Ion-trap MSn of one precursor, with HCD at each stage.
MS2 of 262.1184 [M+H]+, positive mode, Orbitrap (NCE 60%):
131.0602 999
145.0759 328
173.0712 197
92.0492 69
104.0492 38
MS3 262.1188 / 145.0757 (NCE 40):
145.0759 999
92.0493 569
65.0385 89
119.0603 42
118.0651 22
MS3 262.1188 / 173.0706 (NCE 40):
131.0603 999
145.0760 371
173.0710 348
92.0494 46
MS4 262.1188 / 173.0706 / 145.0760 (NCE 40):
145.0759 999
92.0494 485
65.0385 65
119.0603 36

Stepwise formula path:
C13H16N3O3+, minus C4H7NO3 gives C9H9N2+
C13H16N3O3+, minus C3H7NO2 gives C10H9N2O+, minus CO gives C9H9N2+
1. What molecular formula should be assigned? C13H15N3O3
2. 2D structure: CC(NC(=O)CCc1nc2ccccc2[nH]1)C(=O)O
